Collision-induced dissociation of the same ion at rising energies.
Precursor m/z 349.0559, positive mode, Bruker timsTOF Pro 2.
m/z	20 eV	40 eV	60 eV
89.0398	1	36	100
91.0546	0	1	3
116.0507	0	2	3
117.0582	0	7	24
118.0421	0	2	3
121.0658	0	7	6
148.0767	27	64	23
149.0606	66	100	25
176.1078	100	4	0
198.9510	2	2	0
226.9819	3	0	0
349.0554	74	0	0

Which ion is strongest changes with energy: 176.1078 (C11H14NO+) at the low end, 89.0398 (C7H5+) at the high end.
Q: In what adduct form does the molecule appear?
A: [M+H]+
Q: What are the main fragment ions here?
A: 176.1078 C11H14NO+, 149.0606 C9H9O2+, 148.0767 C9H10NO+, 117.0582 C8H7N+, 89.0398 C7H5+
Q: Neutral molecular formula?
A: C16H17BrN2O2
Q: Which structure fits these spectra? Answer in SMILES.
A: c1(N(CC)C(=O)c2ccc(COC)cc2)ccc(Br)cn1
